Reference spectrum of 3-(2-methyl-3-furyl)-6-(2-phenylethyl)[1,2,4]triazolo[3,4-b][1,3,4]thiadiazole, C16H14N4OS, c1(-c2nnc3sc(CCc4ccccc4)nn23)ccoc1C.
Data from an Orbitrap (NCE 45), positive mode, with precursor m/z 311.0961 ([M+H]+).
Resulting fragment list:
tall	91.054 [C7H7+], 105.070 [C8H9+], 108.044, 115.054
medium	79.054 [C6H7+], 103.054 [C8H7+], 128.049, 130.065, 145.076, 146.060, 149.042, 180.023, 220.041 [C9H8N4OS+], 311.096 [C16H15N4OS+]
short	95.049, 121.040
